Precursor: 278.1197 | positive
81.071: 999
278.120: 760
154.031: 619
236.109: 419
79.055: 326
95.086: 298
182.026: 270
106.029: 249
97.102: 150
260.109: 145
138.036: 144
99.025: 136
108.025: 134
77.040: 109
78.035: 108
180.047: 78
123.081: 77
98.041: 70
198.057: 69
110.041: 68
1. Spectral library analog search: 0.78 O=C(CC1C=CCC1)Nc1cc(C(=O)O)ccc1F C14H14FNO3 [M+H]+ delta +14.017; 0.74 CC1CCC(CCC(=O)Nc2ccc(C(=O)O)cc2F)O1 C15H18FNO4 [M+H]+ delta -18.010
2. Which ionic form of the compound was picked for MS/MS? [M+H]+
3. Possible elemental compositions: C10H20ClN5S (-1.3 ppm), C15H16FNO3 (+3.6 ppm), C12H21Cl2N3 (+4.2 ppm), C9H17FN5O2P (+7.3 ppm), C10H16F5NO2 (+8.3 ppm); 21 CHNOPSFCl formulas within 10 ppm
4. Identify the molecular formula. C15H16FNO3
5. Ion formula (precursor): C15H17FNO3+
6. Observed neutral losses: H2O (water) to 260.109
7. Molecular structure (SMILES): O=C(CC1=CCCCC1)Nc1cc(C(=O)O)ccc1F
8. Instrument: Bruker timsTOF Pro 2
9. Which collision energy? 20/40/60 eV combined
10. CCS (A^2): 167.3
